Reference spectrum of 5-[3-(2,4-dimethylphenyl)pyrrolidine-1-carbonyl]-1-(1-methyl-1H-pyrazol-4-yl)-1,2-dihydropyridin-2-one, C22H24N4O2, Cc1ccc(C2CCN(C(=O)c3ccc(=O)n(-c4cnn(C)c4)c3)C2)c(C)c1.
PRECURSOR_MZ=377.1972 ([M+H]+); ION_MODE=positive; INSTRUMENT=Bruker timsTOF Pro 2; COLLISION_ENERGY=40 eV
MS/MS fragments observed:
[150.067,10],
[159.117,13] C12H15+,
[161.035,9] C8H5N2O2+,
[174.067,24] C9H8N3O+,
[174.128,15] C12H16N+,
[202.062,100] C10H8N3O2+,
[204.077,61] C10H10N3O2+,
[377.199,53] C22H25N4O2+
Ion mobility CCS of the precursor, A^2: 196.0
